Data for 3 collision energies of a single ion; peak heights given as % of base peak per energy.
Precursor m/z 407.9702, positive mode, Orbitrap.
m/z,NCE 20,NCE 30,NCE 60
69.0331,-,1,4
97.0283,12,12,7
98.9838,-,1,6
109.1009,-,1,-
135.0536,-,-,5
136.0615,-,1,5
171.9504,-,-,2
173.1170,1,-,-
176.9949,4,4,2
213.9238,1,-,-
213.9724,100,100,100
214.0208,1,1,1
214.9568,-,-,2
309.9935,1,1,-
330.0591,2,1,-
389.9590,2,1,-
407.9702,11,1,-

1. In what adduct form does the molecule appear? [M+H]+
2. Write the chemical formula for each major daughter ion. 213.9724 C5H5BrN5+; 97.0283 C5H5O2+
3. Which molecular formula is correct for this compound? C10H11BrN5O6P
4. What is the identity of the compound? 8-Br-cAMP
5. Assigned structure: C1(n2c(Br)nc3c(N)ncnc32)OC2COP(=O)(O)OC2C1O
